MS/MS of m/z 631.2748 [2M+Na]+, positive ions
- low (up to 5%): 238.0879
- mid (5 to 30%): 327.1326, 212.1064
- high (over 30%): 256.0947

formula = C16H20N2O4
smiles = Cc1ccc(N2CCC(C(=O)N(C)CC(=O)O)C2=O)cc1C
instrument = Bruker timsTOF Pro 2
collision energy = 60 eV
ccs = 236.0
